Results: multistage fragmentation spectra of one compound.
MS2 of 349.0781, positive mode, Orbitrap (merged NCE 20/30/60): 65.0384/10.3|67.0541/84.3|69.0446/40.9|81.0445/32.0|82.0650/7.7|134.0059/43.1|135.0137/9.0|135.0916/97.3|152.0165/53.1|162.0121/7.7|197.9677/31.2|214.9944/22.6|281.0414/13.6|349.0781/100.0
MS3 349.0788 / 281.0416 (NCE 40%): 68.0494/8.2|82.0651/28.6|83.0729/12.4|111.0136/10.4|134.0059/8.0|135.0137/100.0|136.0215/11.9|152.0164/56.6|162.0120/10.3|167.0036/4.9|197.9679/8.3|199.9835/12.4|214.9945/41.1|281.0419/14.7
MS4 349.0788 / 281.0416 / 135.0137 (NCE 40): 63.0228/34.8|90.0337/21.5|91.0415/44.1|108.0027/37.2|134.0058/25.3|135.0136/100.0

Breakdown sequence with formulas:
C15H17N4O2S2+, minus C3H4N2 gives C12H13N2O2S2+, minus C5H8NO2S gives C7H5NS+
{"adduct": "[M+H]+", "formula": "C15H16N4O2S2", "smiles": "O=S(=O)(NC1CC(Cn2cccn2)C1)c1cnc2ccsc2c1"}
